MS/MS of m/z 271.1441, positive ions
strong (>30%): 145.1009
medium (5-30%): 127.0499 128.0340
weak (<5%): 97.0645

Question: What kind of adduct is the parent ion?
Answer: [M+H]+
Question: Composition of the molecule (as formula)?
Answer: C16H18N2O2
Question: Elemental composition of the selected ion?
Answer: C16H19N2O2+
Question: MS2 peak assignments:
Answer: 145.1009 C11H13+, 127.0499 C5H7N2O2+
Question: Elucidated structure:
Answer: C(=O)(NC1(C)CCCc2ccccc21)c1cc(C)on1
Question: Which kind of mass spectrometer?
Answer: Orbitrap ID-X
Question: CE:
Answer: NCE 20%
